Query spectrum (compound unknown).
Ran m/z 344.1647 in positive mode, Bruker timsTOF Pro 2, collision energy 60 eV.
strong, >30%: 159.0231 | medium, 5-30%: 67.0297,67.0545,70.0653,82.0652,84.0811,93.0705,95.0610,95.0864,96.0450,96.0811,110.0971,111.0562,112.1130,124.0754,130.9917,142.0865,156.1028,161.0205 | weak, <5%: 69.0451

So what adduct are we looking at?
[M+H]+
Neutral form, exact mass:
343.1566
What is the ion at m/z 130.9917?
C3H3N2O2S+
Based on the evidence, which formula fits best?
C15H25N3O4S
Calculate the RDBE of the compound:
5
Which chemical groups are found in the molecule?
ester; sulfonamide; piperidine; pyrazole
Translate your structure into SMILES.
CCOC(=O)C1CCC(C)N(S(=O)(=O)c2cnn(CC)c2)C1C
